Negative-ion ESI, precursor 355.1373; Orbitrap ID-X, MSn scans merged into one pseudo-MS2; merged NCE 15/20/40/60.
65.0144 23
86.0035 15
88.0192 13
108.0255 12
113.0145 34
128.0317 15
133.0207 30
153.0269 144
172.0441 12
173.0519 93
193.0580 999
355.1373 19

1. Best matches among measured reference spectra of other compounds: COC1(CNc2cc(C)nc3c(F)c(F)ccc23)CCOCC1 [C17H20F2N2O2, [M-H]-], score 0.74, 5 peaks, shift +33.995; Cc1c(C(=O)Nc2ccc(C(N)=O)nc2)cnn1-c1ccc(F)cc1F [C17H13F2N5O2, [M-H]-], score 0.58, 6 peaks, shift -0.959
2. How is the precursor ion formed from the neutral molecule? [M-H]-
3. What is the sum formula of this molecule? C19H18F2N4O
4. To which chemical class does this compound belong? Haloquinolines
5. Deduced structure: Cc1cc(NC(=O)Nc2ccc(N(C)C)cc2)c2cc(F)cc(F)c2n1
